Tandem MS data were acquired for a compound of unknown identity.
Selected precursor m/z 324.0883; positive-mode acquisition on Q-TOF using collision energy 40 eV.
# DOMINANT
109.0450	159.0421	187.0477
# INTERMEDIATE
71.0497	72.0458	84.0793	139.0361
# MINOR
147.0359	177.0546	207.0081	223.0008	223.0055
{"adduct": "[M+H]+", "formula": "C13H16F3NO3S", "rdbe": "5", "smiles": "CN(C1CCOC1)S(=O)(=O)c1ccc(CC(F)(F)F)cc1", "name": "N-methyl-N-(oxolan-3-yl)-4-(2,2,2-trifluoroethyl)benzene-1-sulfonamide"}
